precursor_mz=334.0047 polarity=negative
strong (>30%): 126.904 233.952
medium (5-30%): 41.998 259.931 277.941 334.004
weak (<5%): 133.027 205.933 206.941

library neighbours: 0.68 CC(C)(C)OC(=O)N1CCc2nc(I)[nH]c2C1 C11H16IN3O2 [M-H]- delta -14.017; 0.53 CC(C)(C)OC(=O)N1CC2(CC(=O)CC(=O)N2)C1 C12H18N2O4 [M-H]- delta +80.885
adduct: [M-H]-
formula: C10H14IN3O2
precursor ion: C10H13IN3O2-
fragments: 277.941 C6H5IN3O2-; 259.931 C6H3IN3O-; 233.952 C5H5IN3-; 133.027 C6H3N3O-; 126.904 I-; 41.998 CNO-
neutral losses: C4H8 (butene) to 277.941, C5H8O2 (a Boc group, as isobutene + CO2) to 233.952
groups: carbamate; pyrazole
smiles: N1(C(=O)OC(C)(C)C)Cc2[nH]nc(I)c2C1
instrument: Orbitrap ID-X
collision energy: NCE 30%
